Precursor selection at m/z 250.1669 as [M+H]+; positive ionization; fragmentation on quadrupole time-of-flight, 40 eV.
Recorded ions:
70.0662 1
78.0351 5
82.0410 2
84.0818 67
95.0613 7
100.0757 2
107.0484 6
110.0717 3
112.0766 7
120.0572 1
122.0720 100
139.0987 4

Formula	C12H19N5O
Smiles	CN(C)CC1CCN(c2ccc(C(N)=O)nn2)C1
